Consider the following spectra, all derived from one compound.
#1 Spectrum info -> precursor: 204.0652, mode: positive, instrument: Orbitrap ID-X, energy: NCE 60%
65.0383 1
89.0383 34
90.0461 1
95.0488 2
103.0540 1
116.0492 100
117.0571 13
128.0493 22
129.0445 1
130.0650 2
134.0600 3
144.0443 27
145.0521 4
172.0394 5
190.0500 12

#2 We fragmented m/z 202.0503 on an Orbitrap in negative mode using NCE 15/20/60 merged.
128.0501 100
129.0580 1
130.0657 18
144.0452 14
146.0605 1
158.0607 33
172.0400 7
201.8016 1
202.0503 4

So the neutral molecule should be 203.0579 from 204.0652 as [M+H]+; 203.0576 from 202.0503 as [M-H]-.
{"formula": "C11H9NO3", "fragments": "from the [M+H]+ precursor, 190.0500 C10H8NO3+; 144.0443 C9H6NO+; 128.0493 C9H6N+; 117.0571 C8H7N+; 116.0492 C8H6N+", "smiles": "COc1c(C(=O)O)cnc2ccccc12"}
